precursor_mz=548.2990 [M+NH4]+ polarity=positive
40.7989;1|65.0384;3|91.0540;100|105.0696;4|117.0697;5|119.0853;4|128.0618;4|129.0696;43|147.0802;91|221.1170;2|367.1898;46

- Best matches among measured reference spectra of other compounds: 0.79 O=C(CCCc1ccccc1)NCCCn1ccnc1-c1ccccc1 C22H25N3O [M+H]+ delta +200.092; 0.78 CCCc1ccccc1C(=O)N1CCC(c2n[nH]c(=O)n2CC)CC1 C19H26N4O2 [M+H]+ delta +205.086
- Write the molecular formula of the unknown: C33H38O6
- Fragment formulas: 367.1898 C23H27O4+, 147.0802 C10H11O+, 91.0540 C7H7+
- Anyone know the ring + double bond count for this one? 15
- Assigned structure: O=C(CCCc1ccccc1)OCC(COC(=O)CCCc1ccccc1)OC(=O)CCCc1ccccc1
- Assigned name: Glycerol phenylbutyrate
- MS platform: Orbitrap ID-X, MSn scans merged into one pseudo-MS2
- Energy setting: NCE 15/20/40/60 merged
